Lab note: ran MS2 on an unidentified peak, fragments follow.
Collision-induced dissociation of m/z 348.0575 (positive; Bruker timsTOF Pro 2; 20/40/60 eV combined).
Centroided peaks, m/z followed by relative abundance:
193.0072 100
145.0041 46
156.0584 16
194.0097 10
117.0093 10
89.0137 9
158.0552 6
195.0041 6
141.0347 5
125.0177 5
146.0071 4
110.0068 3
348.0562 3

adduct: [M+H]+
formula: C16H14ClN3O2S
groups: amide, nitrile, thioether, benzene ring, pyridine, aryl chloride
smiles: CSc1[nH]c(=O)c(C(=O)N(C)c2ccc(C)c(Cl)c2)cc1C#N
